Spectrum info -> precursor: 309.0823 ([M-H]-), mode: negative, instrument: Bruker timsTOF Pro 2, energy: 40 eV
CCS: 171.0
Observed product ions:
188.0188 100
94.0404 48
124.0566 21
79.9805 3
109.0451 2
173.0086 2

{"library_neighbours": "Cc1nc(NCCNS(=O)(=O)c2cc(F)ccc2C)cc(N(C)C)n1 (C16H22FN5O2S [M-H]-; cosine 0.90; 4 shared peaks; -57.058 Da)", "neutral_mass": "310.0900", "candidate_formulas": "C13H15FN4O2S (-1.3 ppm), C8H18F4N4S2 (-4.3 ppm), C8H10F4N8O (-5.8 ppm), C9H11FN10S (+7.4 ppm), C10H16ClF5N2O (+7.9 ppm); 59 CHNOPSFCl formulas within 10 ppm", "formula": "C13H15FN4O2S", "precursor_ion": "C13H14FN4O2S-", "groups": "sulfonamide, benzene ring, pyrimidine, aryl fluoride", "name": "4-fluoro-3-methyl-N-{2-[(pyrimidin-2-yl)amino]ethyl}benzene-1-sulfonamide", "smiles": "Cc1cc(S(=O)(=O)NCCNc2ncccn2)ccc1F"}
